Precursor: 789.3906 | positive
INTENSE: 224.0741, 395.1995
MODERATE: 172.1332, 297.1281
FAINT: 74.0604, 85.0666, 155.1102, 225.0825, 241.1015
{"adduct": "[2M+H]+", "formula": "C20H30N2O4S", "precursor_ion": "C40H61N4O8S2+", "fragments": "395.1995 C20H31N2O4S+, 224.0741 C11H14NO2S+, 172.1332 C9H18NO2+, 74.0604 C3H8NO+", "smiles": "CC(NC1CCOC2(CCOCC2)C1)c1cccc(N2CCCS2(=O)=O)c1", "instrument": "Bruker timsTOF Pro 2", "collision_energy": "20/40/60 eV combined", "ccs": "272.3"}
